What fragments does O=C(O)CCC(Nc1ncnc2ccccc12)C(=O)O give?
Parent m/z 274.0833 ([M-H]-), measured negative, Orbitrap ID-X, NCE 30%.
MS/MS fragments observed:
-----
144.056:100 C8H6N3-
170.071:8 C10H8N3-
184.050:4 C10H6N3O-
184.087:5 C11H10N3-
186.102:47 C11H12N3-
212.081:16 C12H10N3O-
230.092:10 C12H12N3O2-
256.071:6 C13H10N3O3-
-----
